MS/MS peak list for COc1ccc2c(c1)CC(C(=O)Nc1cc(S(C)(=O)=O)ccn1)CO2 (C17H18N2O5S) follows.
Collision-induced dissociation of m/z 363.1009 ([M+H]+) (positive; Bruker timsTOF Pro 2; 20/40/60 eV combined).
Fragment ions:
77.0398|3(C6H5+)  79.0550|3(C6H7+)  94.0534|6(C5H6N2+)  103.0551|8(C8H7+)  105.0710|11(C8H9+)  111.0561|12  120.0577|3(C8H8O+)  135.0813|18(C9H11O+)  163.0762|41(C10H11O2+)  173.0390|42  185.0386|8  191.0709|4(C11H11O3+)  345.0907|7(C17H17N2O4S+)  363.1016|100(C17H19N2O5S+)
